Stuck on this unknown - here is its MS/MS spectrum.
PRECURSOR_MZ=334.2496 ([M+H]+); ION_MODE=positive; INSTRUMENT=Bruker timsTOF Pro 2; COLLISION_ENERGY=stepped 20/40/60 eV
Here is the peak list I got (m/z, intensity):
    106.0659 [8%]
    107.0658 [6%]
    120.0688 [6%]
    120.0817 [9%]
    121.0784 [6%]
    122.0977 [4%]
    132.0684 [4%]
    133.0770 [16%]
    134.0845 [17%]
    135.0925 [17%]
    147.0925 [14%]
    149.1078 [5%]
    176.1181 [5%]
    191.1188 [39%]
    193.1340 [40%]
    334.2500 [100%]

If [M+H]+ is correct, the neutral compound is 334.2496 - 1.0073 = 333.2423 Da.
My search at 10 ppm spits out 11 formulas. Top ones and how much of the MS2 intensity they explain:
C19H31N3O2 +2.1 ppm, 94%
C14H32ClN7 +4.7 ppm, 23%
C12H28FN9O +6.7 ppm, 19%
C14H29F2N7 -8.8 ppm, 16%
C24H31N -10.0 ppm, 10%
Top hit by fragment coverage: C19H31N3O2 [+2.1 ppm, RDBE 6]
So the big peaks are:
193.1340 C11H17N2O+, loss of C8H15NO
191.1188 C11H15N2O+, loss of C8H17NO
135.0925 C8H11N2+, loss of C11H21NO2
134.0845 C8H10N2+, loss of C11H22NO2
133.0770 C8H9N2+, loss of C11H23NO2
Confirmed: CCOC1CC(NCc2ccc(N3CCOC(C)C3)nc2)C1(C)C (C19H31N3O2).
